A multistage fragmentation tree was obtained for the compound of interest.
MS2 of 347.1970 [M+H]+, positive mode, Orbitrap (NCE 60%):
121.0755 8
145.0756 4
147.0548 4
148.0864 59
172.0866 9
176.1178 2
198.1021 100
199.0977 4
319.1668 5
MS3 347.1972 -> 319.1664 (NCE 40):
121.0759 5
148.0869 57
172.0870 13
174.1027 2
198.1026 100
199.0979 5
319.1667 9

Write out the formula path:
C20H23N6+ -(C2H4)-> C18H19N6+
formula	C20H22N6
smiles	c1(C2CCC2)cc(N2CCN(c3cnc4ccccc4n3)CC2)ncn1
